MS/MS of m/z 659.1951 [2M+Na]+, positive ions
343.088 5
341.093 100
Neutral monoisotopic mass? 318.1038. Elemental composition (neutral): C16H18N2O3S. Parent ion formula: C32H36N4NaO6S2+. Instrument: Bruker timsTOF Pro 2. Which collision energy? 20/40/60 eV combined. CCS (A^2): 250.4.
